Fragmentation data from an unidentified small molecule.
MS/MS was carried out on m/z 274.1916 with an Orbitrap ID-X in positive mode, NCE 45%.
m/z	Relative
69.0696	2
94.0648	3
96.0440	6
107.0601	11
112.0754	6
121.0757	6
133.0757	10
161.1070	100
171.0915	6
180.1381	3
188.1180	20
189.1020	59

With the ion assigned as [M+H]+, the free molecule has mass 274.1916 - 1.0073 = 273.1843.
2 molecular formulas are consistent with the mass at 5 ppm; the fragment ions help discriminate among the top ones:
C16H23N3O +0.8 ppm, 100%
C13H24FN3O2 -3.4 ppm, 9%
Looks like C16H23N3O is the answer: fragments fit, +0.8 ppm, RDBE 7.
Here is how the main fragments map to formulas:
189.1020 C11H13N2O+, loss of C5H11N
188.1180 C11H14N3+, loss of C5H10O
161.1070 C10H13N2+, loss of C6H11NO
133.0757 C8H9N2+, loss of C8H15NO
107.0601 C6H7N2+, loss of C10H17NO
Substructure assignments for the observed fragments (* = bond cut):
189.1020 *C(=O)C1CCCN(c2ccccn2)C1
161.1070 *C1CCCN(c2ccccn2)C1
Conclusion: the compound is O=C(NC1CCCC1)C1CCCN(c2ccccn2)C1, formula C16H23N3O.
